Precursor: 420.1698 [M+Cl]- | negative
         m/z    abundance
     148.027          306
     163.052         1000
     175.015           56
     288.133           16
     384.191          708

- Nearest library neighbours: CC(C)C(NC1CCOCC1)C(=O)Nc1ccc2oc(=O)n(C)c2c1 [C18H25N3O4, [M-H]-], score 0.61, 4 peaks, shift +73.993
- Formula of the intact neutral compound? C21H27N3O4
- Give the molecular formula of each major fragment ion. 384.191 C21H26N3O4-, 175.015 C8H3N2O3-, 163.052 C8H7N2O2-
- Which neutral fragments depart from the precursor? ClH (hydrogen chloride) to 384.191
- Structure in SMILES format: Cn1c(=O)oc2cc(NC(=O)C3CCC(NC(=O)C4CCCC4)CC3)ccc21
- Instrument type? Bruker timsTOF Pro 2
- CE: 40 eV
- Collision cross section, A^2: 279.1
